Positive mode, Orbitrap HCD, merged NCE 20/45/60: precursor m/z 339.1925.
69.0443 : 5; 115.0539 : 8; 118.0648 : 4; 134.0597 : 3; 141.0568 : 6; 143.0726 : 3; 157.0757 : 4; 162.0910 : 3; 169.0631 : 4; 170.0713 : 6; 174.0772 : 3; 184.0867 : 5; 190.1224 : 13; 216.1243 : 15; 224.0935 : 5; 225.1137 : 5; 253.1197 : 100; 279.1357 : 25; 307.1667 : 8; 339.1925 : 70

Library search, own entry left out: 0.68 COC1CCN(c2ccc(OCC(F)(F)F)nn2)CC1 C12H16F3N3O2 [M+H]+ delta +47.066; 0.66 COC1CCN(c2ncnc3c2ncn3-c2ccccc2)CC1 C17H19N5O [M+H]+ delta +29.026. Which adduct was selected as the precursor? [M+H]+. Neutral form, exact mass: 338.1855. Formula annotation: C18H22N6O. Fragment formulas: 307.1667 C17H19N6+; 279.1357 C15H15N6+; 253.1197 C13H13N6+; 224.0935 C12H10N5+; 216.1243 C11H14N5+; 174.0772 C8H8N5+; 69.0443 C3H5N2+. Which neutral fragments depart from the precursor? CH4O (methanol) to 307.1667. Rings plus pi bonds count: 11. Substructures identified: methoxy, benzene ring, piperidine, pyrazole. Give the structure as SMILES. O(C)C1CCN(c2nnc(-c3cc(-c4ccccc4)n[nH]3)n2C)CC1. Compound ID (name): 4-methoxy-1-[4-methyl-5-(3-phenyl-1H-pyrazol-5-yl)-4H-1,2,4-triazol-3-yl]piperidine.
